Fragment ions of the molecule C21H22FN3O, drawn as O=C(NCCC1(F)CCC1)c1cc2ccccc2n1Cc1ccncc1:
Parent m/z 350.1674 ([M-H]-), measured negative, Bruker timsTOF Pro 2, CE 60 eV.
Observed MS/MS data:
+++ [> 30 %]:
78.035	205.077	207.094
++ [5–30 %]:
116.050	117.046	128.049	179.073	180.081	191.061	204.068
+ [≤ 5 %]:
128.054	154.058	154.068
